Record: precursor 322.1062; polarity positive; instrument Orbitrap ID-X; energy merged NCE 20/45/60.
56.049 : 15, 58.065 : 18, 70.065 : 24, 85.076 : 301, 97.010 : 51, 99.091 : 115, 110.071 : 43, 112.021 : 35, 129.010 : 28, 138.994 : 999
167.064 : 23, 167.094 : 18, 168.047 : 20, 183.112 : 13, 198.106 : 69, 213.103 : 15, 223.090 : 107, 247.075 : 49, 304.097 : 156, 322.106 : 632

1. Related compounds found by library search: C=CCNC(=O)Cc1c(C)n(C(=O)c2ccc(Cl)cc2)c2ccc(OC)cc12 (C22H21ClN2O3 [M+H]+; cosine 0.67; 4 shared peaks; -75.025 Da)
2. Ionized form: [M+H]+
3. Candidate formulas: C9H21F2N3O3S2 (-1.0 ppm), C14H16ClN5O2 (-1.0 ppm), C9H19ClF3N5S (-3.9 ppm), C10H22F2NO4PS (+4.4 ppm), C11H17ClFN5O3 (-4.6 ppm); 33 CHNOPSFCl formulas within 5 ppm
4. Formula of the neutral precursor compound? C14H16ClN5O2
5. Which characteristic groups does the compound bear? amide, methoxy, benzene ring, aryl chloride
6. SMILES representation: COc1nc(CNC(=O)c2ccccc2Cl)nc(N(C)C)n1
